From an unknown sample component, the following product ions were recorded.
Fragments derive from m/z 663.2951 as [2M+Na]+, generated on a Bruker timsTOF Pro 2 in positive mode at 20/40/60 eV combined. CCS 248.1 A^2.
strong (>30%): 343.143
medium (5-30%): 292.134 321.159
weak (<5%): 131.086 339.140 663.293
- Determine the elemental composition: C20H20N2O2
- Assigned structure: O=C1NCC(C(=O)N2CCCc3ccccc3C2)c2ccccc21
